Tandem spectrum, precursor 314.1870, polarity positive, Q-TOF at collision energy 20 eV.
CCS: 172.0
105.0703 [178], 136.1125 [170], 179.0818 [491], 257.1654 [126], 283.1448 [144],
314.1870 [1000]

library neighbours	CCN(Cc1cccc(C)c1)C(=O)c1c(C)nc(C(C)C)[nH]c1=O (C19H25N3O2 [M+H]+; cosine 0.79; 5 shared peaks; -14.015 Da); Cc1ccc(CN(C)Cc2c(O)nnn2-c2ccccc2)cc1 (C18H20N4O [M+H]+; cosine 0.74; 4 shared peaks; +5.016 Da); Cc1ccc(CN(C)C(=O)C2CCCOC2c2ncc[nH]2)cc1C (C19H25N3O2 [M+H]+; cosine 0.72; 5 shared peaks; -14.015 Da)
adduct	[M+H]+
candidate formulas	C9H25FN7O2P (+1.9 ppm), C18H23N3O2 (+2.2 ppm), C14H29ClFNO3 (-7.3 ppm); 25 CHNOPSFCl formulas within 10 ppm
formula	C18H23N3O2
smiles	Cc1ccccc1CN(C)C(=O)C1CCCOC1c1ncc[nH]1
